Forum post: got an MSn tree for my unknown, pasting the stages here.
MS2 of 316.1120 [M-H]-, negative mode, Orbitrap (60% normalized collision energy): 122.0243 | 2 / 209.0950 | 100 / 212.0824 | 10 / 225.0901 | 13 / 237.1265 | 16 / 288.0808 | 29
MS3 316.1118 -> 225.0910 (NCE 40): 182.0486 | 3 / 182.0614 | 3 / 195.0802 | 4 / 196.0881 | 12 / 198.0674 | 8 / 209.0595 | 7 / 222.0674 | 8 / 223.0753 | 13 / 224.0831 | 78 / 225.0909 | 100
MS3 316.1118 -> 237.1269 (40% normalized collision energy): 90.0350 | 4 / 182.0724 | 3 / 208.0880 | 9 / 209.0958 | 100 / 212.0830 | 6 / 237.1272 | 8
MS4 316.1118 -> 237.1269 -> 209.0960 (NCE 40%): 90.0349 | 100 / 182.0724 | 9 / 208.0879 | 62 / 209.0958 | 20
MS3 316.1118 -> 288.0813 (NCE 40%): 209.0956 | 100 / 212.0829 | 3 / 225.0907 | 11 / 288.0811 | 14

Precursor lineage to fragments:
C16H18N3O2S- -(CH3O2S)-> C15H15N3- -(C2H4)-> C13H11N3-
C16H18N3O2S- -(C2H4)-> C14H14N3O2S-
What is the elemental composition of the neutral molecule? C16H19N3O2S
What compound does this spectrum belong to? 6-cyclobutyl-N-(4-methanesulfonylphenyl)-2-methylpyrimidin-4-amine
Suggested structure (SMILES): Cc1nc(Nc2ccc(S(C)(=O)=O)cc2)cc(C2CCC2)n1
